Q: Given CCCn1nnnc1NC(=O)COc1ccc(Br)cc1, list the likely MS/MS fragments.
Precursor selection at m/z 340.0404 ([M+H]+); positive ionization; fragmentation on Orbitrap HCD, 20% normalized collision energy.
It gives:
58.0648 187 | 70.0647 86 | 97.0757 89 | 98.0345 84 | 99.0787 146 | 100.0865 299 | 111.0663 95 | 112.0866 540 | 113.0944 121 | 126.0659 439 | 140.0816 704 | 141.0894 862 | 184.9597 501 | 297.0244 143 | 297.9944 161 | 340.0413 1000
